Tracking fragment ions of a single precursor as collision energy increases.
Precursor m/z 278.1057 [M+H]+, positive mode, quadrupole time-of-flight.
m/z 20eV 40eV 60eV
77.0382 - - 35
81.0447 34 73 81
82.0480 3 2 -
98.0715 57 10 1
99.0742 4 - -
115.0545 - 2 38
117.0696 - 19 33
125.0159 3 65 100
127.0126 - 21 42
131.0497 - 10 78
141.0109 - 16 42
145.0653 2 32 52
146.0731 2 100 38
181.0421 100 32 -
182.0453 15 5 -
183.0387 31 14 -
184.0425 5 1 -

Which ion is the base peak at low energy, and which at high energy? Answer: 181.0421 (C10H10ClO+) and 125.0159 (C7H6Cl+), respectively.
Q: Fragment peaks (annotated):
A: 181.0421 C10H10ClO+, 145.0653 C10H9O+, 141.0109 C7H6ClO+, 131.0497 C9H7O+, 125.0159 C7H6Cl+, 117.0696 C9H9+, 115.0545 C9H7+, 98.0715 C4H8N3+
Q: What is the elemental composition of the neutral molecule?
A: C14H16ClN3O
Q: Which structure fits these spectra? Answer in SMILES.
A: Clc1ccc2c(c1)OCCCC2NCc1ncc[nH]1
